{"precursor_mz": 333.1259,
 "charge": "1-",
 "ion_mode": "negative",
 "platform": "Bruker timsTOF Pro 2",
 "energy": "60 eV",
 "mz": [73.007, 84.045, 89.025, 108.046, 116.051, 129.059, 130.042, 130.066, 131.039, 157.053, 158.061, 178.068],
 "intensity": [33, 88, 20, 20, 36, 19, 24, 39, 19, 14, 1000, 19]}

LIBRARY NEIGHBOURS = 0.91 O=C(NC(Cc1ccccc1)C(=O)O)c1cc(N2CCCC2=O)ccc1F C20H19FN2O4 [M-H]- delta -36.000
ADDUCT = [M-H]-
FORMULA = C17H19FN2O4
SMILES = CC(NC(=O)c1cc(N2CCCC2=O)ccc1F)(C(=O)O)C1CC1
